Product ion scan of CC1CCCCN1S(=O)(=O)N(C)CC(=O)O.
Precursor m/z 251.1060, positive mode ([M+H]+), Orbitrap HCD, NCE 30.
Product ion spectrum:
44.049/1.00 55.054/0.09 61.011/0.02 69.070/0.02 70.065/0.03 79.021/0.03 81.070/0.04 83.085/0.05 84.081/0.10 88.039/0.05 90.055/0.07 96.081/0.04 98.096/0.55 108.011/0.06 124.006/0.08 162.058/0.20 178.102/0.02 205.100/0.14.
